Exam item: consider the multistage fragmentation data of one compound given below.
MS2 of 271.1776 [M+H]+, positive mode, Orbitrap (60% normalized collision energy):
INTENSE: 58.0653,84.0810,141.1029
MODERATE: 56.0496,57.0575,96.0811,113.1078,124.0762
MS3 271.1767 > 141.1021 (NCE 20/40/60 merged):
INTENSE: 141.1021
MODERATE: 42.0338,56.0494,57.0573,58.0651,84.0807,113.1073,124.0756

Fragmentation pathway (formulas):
C12H23N4O3+ -(C5H10N2O2)-> C7H13N2O+
formula	C12H22N4O3
smiles	CC(C)NC(=O)NC(=O)C(C)N(C)C1CCNC1=O
